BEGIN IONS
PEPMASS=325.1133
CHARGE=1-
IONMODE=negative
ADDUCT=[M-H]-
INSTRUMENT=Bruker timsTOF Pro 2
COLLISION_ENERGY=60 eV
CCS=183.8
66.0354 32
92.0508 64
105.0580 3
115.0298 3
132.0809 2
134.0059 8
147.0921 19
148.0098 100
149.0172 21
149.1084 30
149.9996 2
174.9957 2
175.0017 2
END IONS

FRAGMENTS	149.1084 C9H13N2-, 149.0172 C7H5N2S-, 148.0098 C7H4N2S-, 147.0921 C9H11N2-, 134.0059 C7H4NS-, 105.0580 C7H7N-, 92.0508 C6H6N-, 66.0354 C4H4N-
FORMULA	C17H18N4OS
SMILES	O=C(Nc1nc2ccccc2s1)N1CCC(n2cccc2)CC1
